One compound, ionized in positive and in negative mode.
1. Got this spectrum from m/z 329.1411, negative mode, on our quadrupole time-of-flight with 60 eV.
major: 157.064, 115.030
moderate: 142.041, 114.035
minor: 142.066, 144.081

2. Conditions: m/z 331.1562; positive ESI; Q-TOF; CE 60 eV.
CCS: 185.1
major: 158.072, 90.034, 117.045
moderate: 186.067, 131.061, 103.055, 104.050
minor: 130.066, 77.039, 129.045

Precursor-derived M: 330.1484 from 329.1411 as [M-H]-, 330.1489 from 331.1562 as [M+H]+.
1. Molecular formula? C20H18N4O
2. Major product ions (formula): from the [M+H]+ precursor, 186.067 C10H8N3O+, 158.072 C9H8N3+, 104.050 C7H6N+, 103.055 C8H7+, 90.034 C6H4N+
3. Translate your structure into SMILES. Cc1nnc(-c2ccc(C(=O)N3CC4(CC4)c4ccccc43)cc2)[nH]1
